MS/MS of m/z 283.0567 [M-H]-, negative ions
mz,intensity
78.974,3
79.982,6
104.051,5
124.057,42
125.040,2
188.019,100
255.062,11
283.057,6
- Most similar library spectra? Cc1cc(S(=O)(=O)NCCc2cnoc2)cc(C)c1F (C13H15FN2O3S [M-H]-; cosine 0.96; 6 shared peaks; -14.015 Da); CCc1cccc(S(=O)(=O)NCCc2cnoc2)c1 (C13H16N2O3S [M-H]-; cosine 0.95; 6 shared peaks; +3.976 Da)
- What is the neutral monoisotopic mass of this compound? 284.0631
- Which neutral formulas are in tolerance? C12H13FN2O3S (+3.1 ppm), C11H15ClF2O4 (+4.5 ppm), C12H8N6O3 (-6.4 ppm), C12H16ClF3S (+9.3 ppm); 47 CHNOPSFCl formulas within 10 ppm
- Molecular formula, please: C12H13FN2O3S
- PRECURSOR_FORMULA: C12H12FN2O3S-
- Assign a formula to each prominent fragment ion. 255.062 C11H12FN2O2S-; 188.019 C7H7FNO2S-; 79.982 H2NO2S-
- Molecular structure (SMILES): Cc1cc(F)cc(S(=O)(=O)NCCc2cnoc2)c1
- Instrument: Bruker timsTOF Pro 2
- Energy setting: stepped 20/40/60 eV
- CCS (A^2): 157.3
